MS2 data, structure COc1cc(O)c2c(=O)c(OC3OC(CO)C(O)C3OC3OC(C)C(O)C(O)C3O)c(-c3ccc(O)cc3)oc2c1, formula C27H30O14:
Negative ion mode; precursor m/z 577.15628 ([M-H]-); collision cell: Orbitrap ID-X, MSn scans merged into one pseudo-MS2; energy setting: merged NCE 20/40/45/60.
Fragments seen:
63.02395 11 C5H3-
65.00321 8 C4HO-
93.03459 6 C6H5O-
107.01391 4 C6H3O2-
117.03464 22
141.03463 5
151.00373 3 C7H3O4-
155.05026 4
159.04517 4
182.03704 6
183.04486 17
185.02415 3 C11H5O3-
211.03956 7
227.03436 8
255.02872 67 C14H7O5-
283.02330 100 C15H7O6-
284.03120 2 C15H8O6-
298.04654 64 C16H10O6-
299.05440 7 C16H11O6-
577.15466 5 C27H29O14-
